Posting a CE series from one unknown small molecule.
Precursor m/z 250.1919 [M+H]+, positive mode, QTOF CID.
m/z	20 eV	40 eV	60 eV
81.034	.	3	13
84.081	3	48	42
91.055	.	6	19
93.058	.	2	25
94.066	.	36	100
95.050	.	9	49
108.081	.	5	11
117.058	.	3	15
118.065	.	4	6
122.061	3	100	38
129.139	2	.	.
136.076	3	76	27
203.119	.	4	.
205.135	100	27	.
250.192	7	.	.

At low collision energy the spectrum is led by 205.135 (C12H17N2O+); at high energy, 94.066 (C6H8N+) takes over.
- For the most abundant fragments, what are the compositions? 205.135 C12H17N2O+, 136.076 C8H10NO+, 122.061 C7H8NO+, 117.058 C8H7N+, 108.081 C7H10N+, 94.066 C6H8N+, 93.058 C6H7N+, 91.055 C7H7+
- Which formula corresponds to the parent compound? C14H23N3O
- Enter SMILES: Cc1ccc(O)c(CN2CCCC(N(C)C)C2)n1
